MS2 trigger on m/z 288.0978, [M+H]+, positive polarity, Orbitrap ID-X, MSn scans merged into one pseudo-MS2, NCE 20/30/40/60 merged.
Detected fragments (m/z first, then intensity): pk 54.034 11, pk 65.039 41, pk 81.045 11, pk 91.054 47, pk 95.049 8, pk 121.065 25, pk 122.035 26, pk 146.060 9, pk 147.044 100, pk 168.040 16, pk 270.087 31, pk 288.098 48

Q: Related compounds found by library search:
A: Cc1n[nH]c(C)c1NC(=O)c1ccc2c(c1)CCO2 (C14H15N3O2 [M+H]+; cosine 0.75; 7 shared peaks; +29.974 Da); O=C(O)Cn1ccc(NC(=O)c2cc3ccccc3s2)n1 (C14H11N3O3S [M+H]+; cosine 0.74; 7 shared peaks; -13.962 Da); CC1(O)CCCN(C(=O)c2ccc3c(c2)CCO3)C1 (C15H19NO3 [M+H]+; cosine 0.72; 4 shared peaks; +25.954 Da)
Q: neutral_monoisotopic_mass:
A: 287.0906
Q: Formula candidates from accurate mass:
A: C14H13N3O4 (-0.3 ppm), C14H19ClFNS (-1.9 ppm), C7H10F5N7 (-4.4 ppm), C15H14FN3S (+4.4 ppm); 17 CHNOPSFCl formulas within 5 ppm
Q: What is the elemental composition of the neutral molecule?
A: C14H13N3O4
Q: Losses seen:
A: H2O (water) to 270.087
Q: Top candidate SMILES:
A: O=C(O)Cn1ccc(NC(=O)c2ccc3c(c2)CCO3)n1
